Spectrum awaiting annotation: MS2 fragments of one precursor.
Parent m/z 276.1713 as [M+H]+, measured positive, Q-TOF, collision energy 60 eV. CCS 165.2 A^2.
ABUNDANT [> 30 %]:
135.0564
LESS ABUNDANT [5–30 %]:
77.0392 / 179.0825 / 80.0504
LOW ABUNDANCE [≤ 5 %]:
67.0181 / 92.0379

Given [M+H]+, one obtains M = 276.1713 - 1.0073 = 275.1640 Da.
My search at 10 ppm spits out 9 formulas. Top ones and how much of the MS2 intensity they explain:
C8H21N9S -0.1 ppm, 100%
C12H22FN3O3 -1.8 ppm, 100%
C15H21N3O2 +2.3 ppm, 100%
C10H22ClN7 +5.5 ppm, 90%
Candidates C15H21N3O2 and C8H21N9S share identical fragment coverage; final call C15H21N3O2 (+2.3 ppm, RDBE 7).
Explained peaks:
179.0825 C9H11N2O2+, loss of C6H11N
135.0564 C7H7N2O+, loss of C8H15NO
80.0504 C5H6N+, loss of C10H16N2O2
77.0392 C6H5+, loss of C9H17N3O2
67.0181 C4H3O+, loss of C11H19N3O
Putative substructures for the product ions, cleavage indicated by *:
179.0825 *C(=O)c1n[nH]c2c1CC(C)OC2C
80.0504 *C1=CCCN(*)C1
The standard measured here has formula C15H21N3O2 and structure CC1=CCCN(C(=O)c2n[nH]c3c2CC(C)OC3C)C1.
